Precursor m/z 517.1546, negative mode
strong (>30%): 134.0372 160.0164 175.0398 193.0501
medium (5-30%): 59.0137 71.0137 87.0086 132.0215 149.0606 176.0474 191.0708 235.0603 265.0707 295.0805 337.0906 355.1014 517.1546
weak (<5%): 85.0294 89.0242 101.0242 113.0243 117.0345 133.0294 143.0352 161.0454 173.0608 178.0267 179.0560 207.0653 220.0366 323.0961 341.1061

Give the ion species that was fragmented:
[M-H]-
Formula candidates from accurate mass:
C22H26F4N4O4S (+1.5 ppm), C19H31Cl2F3N6OS (+1.8 ppm), C22H30O14 (-3.2 ppm), C15H32F2N2O13S (+4.9 ppm); 251 CHNOPSFCl formulas within 5 ppm
What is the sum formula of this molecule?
C22H30O14
What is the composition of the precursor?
C22H29O14-
Total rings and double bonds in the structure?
8
Name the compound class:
Phenylpropanoids and polyketides > Cinnamic acids and derivatives > Hydroxycinnamic acids and derivatives
Identify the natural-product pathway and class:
Shikimates and Phenylpropanoids > Phenylpropanoids (C6-C3) > Cinnamic acids and derivatives
Any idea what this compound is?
Arillatose B
2D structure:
COc1cc(C=CC(=O)OCC2OC(OC3(CO)OC(CO)C(O)C3O)C(O)C(O)C2O)ccc1O
Known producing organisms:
Beta vulgaris
Instrument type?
Orbitrap ID-X
Energy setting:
stepped or merged NCE 20/30/60
